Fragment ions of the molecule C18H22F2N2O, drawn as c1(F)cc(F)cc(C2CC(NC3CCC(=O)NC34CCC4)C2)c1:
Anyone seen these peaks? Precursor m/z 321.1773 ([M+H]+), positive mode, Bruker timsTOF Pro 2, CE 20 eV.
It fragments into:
+++ (above 30% of base peak)	138.0919 [C8H12NO+]	304.1511 [C18H20F2NO+]	321.1770 [C18H23F2N2O+]
++ (5-30%)	167.0689 [C10H9F2+]
+ (below 5%)	305.1584 [C18H21F2NO+]	110.0969 [C7H12N+]	95.0856 [C7H11+]	93.0711
Collision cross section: 177.5
